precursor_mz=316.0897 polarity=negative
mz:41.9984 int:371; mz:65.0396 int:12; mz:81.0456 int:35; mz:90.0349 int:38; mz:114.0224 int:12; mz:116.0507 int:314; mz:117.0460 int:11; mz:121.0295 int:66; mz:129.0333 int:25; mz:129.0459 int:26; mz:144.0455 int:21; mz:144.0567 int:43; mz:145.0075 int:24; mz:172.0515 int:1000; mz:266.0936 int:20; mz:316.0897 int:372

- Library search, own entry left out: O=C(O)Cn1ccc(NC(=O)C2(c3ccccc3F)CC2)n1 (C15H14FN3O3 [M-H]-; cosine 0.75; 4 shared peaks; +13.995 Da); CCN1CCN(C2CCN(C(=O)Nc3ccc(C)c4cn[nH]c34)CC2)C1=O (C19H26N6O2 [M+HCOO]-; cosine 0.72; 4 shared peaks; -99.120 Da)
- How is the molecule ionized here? [M-H]-
- Which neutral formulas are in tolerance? C8H17F2N5O4S (+0.1 ppm), C16H13F2N3O2 (-1.9 ppm), C9H19NO11 (+3.7 ppm); 31 CHNOPSFCl formulas within 5 ppm
- Suggest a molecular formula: C16H13F2N3O2
- Which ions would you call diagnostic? 41.9984 = cyanate
- Give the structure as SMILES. Cc1[nH]nc2cc(NC(=O)c3cccc(OC(F)F)c3)ccc12
- Which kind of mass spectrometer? Orbitrap ID-X, MSn scans merged into one pseudo-MS2
- Energy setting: merged NCE 20/40/45/60
